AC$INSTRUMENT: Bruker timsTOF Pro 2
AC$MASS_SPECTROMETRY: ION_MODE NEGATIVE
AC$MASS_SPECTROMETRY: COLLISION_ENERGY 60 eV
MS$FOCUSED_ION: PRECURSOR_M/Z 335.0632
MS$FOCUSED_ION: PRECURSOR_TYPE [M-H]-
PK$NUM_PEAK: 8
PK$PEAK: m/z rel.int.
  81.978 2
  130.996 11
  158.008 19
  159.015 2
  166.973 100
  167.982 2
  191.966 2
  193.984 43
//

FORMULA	C16H17ClN2O2S
PRECURSOR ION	C16H16ClN2O2S-
GROUPS	carboxylic acid; tertiary amine; benzene ring; piperidine; thiazole; aryl chloride
SMILES	O=C(O)C1CCCN(Cc2nc(-c3cccc(Cl)c3)cs2)C1
